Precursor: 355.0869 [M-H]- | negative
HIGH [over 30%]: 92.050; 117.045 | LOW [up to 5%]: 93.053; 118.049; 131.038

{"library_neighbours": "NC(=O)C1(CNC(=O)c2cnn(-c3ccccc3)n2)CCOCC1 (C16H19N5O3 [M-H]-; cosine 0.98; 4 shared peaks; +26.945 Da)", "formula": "C17H16N4O3S", "smiles": "Cc1ccc(S(C)(=O)=O)cc1NC(=O)c1cnn(-c2ccccc2)n1", "name": "N-(5-methanesulfonyl-2-methylphenyl)-2-phenyl-2H-1,2,3-triazole-4-carboxamide", "instrument": "Bruker timsTOF Pro 2", "collision_energy": "60 eV", "ccs": "202.3"}
